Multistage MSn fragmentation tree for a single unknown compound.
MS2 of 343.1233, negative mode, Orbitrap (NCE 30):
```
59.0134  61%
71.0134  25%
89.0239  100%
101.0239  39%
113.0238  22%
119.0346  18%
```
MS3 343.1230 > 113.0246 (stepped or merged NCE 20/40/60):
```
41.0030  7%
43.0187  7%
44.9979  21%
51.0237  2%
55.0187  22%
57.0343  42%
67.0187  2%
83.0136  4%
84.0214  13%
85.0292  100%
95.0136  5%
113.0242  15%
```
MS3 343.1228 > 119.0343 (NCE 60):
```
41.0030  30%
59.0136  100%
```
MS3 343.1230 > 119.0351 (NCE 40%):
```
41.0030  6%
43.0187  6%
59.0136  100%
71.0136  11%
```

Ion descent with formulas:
C12H23O11- -(C7H18O8)-> C5H5O3-
C12H23O11- -(C8H16O7)-> C4H7O4-
C12H23O11- -(C8H16O7)-> C4H7O4-
ADDUCT	[M-H]-
FORMULA	C12H24O11
NP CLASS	Carbohydrates / Saccharides / Disaccharides
SMILES	OCC(O)C(O)C(OC1OC(CO)C(O)C(O)C1O)C(O)CO
REPORTED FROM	Helianthus annuus
